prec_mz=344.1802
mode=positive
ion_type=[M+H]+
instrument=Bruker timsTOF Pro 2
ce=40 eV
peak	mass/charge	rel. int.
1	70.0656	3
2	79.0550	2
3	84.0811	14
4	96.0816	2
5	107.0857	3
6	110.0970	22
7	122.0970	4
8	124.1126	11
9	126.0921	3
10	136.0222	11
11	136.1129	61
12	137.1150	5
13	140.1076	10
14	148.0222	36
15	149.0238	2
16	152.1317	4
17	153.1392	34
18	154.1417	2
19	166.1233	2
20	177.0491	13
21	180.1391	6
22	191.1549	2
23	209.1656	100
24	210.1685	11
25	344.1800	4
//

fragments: 209.1656 C12H21N2O+; 153.1392 C9H17N2+; 148.0222 C8H6NS+; 136.1129 C9H14N+; 110.0970 C7H12N+
formula: C19H25N3OS
smiles: CCC(=O)N1CCCC1C1CCCN1Cc1nc2ccccc2s1
name: 1-{1'-[(1,3-benzothiazol-2-yl)methyl]-[2,2'-bipyrrolidin]-1-yl}propan-1-one
